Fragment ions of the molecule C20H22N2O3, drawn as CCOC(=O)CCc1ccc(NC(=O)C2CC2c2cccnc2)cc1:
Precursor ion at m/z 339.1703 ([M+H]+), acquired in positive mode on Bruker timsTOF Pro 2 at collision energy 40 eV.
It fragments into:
      M/Z Rel. Int.       ion
  106.065       100    C7H8N+
  118.066        42    C8H8N+
  146.060        41   C9H8NO+
  251.118        11 C16H15N2O+
  120.081         8   C8H10N+
  293.129         4 C18H17N2O2+
   91.055         4     C7H7+
  311.139         3 C18H19N2O3+
  339.170         3 C20H23N2O3+
